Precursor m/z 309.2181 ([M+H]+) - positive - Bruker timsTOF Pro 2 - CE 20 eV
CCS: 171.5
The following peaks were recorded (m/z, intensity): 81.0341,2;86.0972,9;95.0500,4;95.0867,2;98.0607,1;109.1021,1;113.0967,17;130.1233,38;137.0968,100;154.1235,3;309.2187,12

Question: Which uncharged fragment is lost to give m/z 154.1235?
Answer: C8H13NO2
Question: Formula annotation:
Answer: C17H28N2O3
Question: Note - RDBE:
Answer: 5
Question: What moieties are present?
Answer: urea, furan
Question: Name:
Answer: 3-[1-(furan-2-yl)-2,2-dimethylpropyl]-1-[1-(oxan-4-yl)ethyl]urea
Question: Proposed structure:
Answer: CC(NC(=O)NC(c1ccco1)C(C)(C)C)C1CCOCC1
